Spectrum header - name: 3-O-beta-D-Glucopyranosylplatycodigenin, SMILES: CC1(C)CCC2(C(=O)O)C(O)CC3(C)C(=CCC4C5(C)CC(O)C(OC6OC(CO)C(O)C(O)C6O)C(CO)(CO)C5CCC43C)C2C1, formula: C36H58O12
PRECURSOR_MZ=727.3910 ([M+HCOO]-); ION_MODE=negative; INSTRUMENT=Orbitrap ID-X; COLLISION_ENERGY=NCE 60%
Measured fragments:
LARGE (> 30 %): 59.0132 [C2H3O2-],71.0132 [C3H3O2-],89.0237 [C3H5O3-],101.0237 [C4H5O3-],391.2993
MEDIUM (5–30 %): 85.0290 [C4H5O2-],113.0237 [C5H5O3-],119.0344 [C4H7O4-],379.3003 [C27H39O-],407.2942 [C28H39O2-]
